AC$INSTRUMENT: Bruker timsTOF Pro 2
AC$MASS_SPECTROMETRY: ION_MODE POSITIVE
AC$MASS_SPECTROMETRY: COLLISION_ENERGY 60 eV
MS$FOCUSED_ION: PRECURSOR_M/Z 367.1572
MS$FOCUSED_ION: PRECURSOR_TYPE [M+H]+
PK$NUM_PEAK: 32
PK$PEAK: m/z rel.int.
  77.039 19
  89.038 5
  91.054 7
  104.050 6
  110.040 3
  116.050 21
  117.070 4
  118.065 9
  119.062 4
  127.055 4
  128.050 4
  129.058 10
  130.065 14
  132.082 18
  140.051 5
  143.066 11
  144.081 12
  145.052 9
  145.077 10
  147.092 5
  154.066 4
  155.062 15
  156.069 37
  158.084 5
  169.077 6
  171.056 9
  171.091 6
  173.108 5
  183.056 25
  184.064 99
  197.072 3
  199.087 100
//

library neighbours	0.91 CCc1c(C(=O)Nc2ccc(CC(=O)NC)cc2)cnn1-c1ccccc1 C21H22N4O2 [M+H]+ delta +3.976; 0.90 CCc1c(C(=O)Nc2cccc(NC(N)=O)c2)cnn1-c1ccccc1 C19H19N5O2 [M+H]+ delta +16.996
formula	C20H19FN4O2
precursor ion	C20H20FN4O2+
fragments	183.056 C8H8FN2O2+; 116.050 C8H6N+; 77.039 C6H5+
smiles	CCc1c(C(=O)Nc2ccc(F)c(NC(C)=O)c2)cnn1-c1ccccc1
